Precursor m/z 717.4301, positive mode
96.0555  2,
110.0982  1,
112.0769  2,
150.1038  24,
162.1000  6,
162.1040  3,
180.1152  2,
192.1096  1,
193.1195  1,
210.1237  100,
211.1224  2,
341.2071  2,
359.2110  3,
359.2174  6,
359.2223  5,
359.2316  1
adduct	[2M+H]+
formula	C18H26N6O2
fragments	210.1237 C10H16N3O2+; 162.1040 C9H12N3+; 150.1038 C8H12N3+
smiles	Cc1noc(CC2(O)CCCN(Cc3nnc(C4CC4)n3C3CC3)C2)n1
instrument	Bruker timsTOF Pro 2
collision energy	60 eV
ccs	255.4
